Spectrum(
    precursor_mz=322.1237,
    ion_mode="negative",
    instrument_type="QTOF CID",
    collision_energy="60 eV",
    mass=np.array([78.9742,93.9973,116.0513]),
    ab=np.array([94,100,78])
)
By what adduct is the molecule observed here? [M-H]-
What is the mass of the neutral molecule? 323.1304
Candidate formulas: C15H21N3O3S (+1.9 ppm), C15H21F4NS (-6.5 ppm), C8H21F3N5O3P (-7.5 ppm), C12H23Cl2N5O (+9.3 ppm); 42 CHNOPSFCl formulas within 10 ppm
What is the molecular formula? C15H21N3O3S
Elemental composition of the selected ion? C15H20N3O3S-
Note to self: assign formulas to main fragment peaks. 116.0513 C8H6N-, 93.9973 CH4NO2S-, 78.9742 HNO2S-
Which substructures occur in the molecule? amide; sulfonamide; benzene ring; indole
Propose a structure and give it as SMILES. CCCn1c(C(=O)NCCNS(C)(=O)=O)cc2ccccc21
